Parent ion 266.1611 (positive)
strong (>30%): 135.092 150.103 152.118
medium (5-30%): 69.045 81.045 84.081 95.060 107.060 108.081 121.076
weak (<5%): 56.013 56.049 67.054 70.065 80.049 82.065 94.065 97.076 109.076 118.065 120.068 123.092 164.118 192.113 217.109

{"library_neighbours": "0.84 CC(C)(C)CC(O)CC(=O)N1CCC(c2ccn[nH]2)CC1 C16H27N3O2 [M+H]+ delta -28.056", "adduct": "[M+H]+", "formula": "C12H19N5O2", "diagnostic_ions": "84.081 = tetrahydropyridinium (piperidine type)", "smiles": "O=C(NC)NCC(=O)N1CCC(c2cnc[nH]2)CC1", "instrument": "Orbitrap ID-X", "collision_energy": "NCE 60%"}
